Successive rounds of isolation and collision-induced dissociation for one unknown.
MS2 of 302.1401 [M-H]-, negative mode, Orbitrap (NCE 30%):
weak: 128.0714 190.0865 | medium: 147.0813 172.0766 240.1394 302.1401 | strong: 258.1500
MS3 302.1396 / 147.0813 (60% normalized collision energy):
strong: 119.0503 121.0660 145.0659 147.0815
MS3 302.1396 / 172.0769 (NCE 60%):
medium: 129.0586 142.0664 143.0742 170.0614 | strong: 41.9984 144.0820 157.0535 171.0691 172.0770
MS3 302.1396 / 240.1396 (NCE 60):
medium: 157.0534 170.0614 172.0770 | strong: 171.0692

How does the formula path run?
C17H20NO4-, minus C7H9NO3 gives C10H11O-
C17H20NO4-, minus C6H10O3 gives C11H10NO-
C17H20NO4-, minus CH2O3 gives C16H18NO-
{"formula": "C17H21NO4", "smiles": "OC(=O)C1CCCN(C(=O)C2Cc3cc(C)c(C)cc3O2)C1"}
